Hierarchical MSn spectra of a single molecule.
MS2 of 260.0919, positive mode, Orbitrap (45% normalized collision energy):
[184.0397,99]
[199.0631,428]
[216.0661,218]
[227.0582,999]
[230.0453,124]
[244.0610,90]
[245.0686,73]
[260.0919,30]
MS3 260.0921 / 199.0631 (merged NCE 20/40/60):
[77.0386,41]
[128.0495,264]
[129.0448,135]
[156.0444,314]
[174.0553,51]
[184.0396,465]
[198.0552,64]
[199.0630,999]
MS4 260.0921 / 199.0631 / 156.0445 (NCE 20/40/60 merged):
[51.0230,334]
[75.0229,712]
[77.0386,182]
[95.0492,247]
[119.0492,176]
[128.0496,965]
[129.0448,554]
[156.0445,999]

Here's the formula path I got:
C14H14NO4+, minus C2H5O2 gives C12H9NO2+, minus C2H3O gives C10H6NO+
What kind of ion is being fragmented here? [M+H]+
Proposed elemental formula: C14H13NO4
Name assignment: Skimmianine
Best-matching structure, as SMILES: COc1ccc2c(OC)c3ccoc3nc2c1OC
